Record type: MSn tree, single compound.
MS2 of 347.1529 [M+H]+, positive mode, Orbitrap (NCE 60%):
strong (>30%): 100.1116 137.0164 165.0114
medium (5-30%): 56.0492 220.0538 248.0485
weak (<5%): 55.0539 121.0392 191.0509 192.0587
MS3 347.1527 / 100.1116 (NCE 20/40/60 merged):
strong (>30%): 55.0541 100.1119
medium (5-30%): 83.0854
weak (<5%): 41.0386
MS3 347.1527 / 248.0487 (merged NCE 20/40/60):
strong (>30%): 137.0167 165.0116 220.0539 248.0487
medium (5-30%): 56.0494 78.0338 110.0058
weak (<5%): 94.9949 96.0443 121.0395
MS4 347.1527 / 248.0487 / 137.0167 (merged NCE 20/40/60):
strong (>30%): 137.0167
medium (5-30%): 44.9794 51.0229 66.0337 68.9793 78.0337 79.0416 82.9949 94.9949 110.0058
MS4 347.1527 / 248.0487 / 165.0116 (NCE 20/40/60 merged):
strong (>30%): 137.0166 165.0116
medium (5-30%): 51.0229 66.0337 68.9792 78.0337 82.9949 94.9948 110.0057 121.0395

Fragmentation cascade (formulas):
C17H23N4O2S+, minus C11H9N3O2S gives C6H14N+
C17H23N4O2S+, minus C6H13N gives C11H10N3O2S+, minus C5H5NO2 gives C6H5N2S+
C17H23N4O2S+, minus C6H13N gives C11H10N3O2S+, minus C4H5NO gives C7H5N2OS+
{"formula": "C17H22N4O2S", "smiles": "CCc1nc2sc(C(c3ccco3)N3CCCC(C)C3)c(O)n2n1"}
